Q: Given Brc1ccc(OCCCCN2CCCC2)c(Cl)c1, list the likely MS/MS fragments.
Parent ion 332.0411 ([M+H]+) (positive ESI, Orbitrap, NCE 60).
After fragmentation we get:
84.0803, 1.00
112.0069, 0.13
218.9207, 0.11
55.0539, 0.11
167.0255, 0.05
182.0491, 0.04
190.9254, 0.03
140.0019, 0.03
72.0803, 0.03
126.1272, 0.03
70.0646, 0.02
